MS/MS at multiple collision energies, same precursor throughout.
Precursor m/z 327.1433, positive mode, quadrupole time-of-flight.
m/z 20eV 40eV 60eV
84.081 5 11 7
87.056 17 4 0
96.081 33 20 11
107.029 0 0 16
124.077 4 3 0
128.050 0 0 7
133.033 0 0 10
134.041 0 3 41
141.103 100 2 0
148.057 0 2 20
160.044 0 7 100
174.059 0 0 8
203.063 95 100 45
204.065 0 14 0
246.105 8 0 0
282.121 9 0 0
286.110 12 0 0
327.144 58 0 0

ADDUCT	[M+H]+
FORMULA	C15H17F3N4O
SMILES	N#Cc1ccc(C(F)(F)F)c(NC2CCN(CC(N)=O)CC2)c1
NAME	2-(4-{[5-cyano-2-(trifluoromethyl)phenyl]amino}piperidin-1-yl)acetamide
